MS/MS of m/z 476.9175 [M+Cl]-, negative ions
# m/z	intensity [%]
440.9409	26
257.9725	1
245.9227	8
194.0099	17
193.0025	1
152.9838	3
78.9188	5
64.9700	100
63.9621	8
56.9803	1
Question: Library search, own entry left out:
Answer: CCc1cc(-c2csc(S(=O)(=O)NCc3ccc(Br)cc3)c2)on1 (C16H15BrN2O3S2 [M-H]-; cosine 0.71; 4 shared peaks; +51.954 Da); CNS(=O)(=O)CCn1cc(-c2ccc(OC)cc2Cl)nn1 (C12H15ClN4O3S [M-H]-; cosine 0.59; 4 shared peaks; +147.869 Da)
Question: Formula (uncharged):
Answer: C16H15BrN2O2S3
Question: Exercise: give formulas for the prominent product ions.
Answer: 440.9409 C16H14BrN2O2S3-, 194.0099 C9H8NS2-, 64.9700 HO2S-
Question: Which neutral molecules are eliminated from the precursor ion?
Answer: ClH (hydrogen chloride) to 440.9409
Question: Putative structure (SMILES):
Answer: Cc1nc(-c2cc(S(=O)(=O)NCc3ccc(Br)cc3)c(C)s2)cs1
Question: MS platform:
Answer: Orbitrap ID-X, MSn scans merged into one pseudo-MS2
Question: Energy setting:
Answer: NCE 15/20/40/60 merged
